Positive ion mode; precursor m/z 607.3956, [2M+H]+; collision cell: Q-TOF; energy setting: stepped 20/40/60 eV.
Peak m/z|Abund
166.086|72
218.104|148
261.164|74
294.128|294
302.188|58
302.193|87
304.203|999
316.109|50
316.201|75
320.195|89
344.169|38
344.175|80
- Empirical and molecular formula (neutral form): C17H25N3O2
- What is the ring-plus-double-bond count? 7
- Structural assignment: C1CC2(CCN(C(=O)c3oc(CC4CC4)nc3C)C2)CN1C
